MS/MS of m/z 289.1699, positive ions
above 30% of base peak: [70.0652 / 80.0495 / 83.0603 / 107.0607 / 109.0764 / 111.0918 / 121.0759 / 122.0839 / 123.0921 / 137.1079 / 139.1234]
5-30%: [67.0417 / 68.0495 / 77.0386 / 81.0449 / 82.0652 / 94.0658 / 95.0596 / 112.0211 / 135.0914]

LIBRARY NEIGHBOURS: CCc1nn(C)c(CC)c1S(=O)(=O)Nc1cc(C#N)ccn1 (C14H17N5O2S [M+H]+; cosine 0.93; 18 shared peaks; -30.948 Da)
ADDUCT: [M+H]+
CANDIDATE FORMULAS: C20H20N2 (-0.1 ppm), C10H18F2N8 (+1.3 ppm), C12H24N4O2S (+2.2 ppm), C7H19F3N8O (-2.7 ppm), C15H26FO2P (-9.8 ppm); 14 CHNOPSFCl formulas within 10 ppm
FORMULA: C12H24N4O2S
SMILES: CCc1nn(C)c(CC)c1S(=O)(=O)N(C)C(C)CN
INSTRUMENT: Bruker timsTOF Pro 2
COLLISION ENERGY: 60 eV
CCS: 169.7
